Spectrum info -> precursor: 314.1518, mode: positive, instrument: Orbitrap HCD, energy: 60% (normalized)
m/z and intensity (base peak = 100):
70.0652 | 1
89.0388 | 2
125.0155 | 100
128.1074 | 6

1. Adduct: [M+H]+
2. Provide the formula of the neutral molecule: C16H24ClNO3
3. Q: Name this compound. 1-[(4-chlorophenyl)methoxy]-3-(2,6-dimethylmorpholin-4-yl)propan-2-ol
4. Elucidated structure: CC1CN(CC(O)COCc2ccc(Cl)cc2)CC(C)O1
